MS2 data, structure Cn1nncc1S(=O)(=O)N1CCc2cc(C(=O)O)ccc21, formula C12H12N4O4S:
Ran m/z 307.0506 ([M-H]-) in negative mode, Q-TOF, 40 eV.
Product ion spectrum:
146.0033 [1.00] = C3H4N3O2S-,
82.0412 [0.99] = C3H4N3-,
116.0510 [0.97] = C8H6N-,
86.9786 [0.11] = C2HNOS-,
161.0485 [0.11],
160.0400 [0.08],
130.0096 [0.06] = C3H4N3OS-,
118.9676 [0.05],
184.0761 [0.04],
107.0508 [0.03] = C7H7O-,
156.0704 [0.02],
133.0545 [0.02] = C3H9N4S-
